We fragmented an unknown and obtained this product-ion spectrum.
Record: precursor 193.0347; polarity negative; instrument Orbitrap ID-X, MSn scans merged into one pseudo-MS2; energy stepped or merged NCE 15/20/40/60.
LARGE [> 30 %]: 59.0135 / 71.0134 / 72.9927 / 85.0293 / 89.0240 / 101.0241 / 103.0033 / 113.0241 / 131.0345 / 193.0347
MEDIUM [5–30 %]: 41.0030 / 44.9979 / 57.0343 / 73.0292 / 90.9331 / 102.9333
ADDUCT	[M-H]-
PRECURSOR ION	C6H9O7-
DIAGNOSTIC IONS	113.0241 = hexuronic-acid or hexose ring fragment, 59.0135 = acetate or sugar cross-ring ion
FORMULA	C6H10O7
RDBE	2
GROUPS	carboxylic acid, alcohol
NAME	D-GlcA
SMILES	C1(O)C(C(=O)O)OC(O)C(O)C1O
